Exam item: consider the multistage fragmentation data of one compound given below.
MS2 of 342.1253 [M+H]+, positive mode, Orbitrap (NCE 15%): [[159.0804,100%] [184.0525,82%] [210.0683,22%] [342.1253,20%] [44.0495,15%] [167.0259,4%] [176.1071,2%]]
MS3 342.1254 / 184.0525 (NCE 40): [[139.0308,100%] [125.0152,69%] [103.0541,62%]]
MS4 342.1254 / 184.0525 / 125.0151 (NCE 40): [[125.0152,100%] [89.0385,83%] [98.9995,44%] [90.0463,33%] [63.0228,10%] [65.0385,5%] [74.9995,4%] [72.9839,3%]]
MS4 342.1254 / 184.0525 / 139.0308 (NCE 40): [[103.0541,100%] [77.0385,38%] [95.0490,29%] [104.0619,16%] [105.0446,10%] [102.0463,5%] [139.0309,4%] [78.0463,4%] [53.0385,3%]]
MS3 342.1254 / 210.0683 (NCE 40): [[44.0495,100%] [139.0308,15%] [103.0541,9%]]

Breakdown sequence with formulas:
C20H21ClNO2+, minus C11H10O gives C9H11ClNO+, minus C2H5NO gives C7H6Cl+
C20H21ClNO2+, minus C11H10O gives C9H11ClNO+, minus CH3NO gives C8H8Cl+
C20H21ClNO2+, minus C9H8O gives C11H13ClNO+
Which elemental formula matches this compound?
C20H20ClNO2
Annotation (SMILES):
CC(Cc1cc2ccccc2o1)NC(=O)CCc1cccc(Cl)c1
